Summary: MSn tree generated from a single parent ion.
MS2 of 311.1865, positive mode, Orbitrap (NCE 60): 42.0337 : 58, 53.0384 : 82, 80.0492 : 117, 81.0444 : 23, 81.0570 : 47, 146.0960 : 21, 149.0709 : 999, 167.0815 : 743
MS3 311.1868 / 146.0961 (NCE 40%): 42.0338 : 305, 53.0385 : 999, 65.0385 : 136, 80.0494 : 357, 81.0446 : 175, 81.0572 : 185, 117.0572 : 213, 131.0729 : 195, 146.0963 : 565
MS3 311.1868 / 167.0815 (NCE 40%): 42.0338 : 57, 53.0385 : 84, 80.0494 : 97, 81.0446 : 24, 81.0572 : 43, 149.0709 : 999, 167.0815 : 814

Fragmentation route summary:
C18H23N4O+, minus C8H11N3O gives C10H12N+
Identify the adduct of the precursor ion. [M+H]+. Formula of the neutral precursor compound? C18H22N4O. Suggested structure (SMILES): Cn1nc(C(=O)N2CCC(c3ccccn3)CC2)cc1C1CC1.
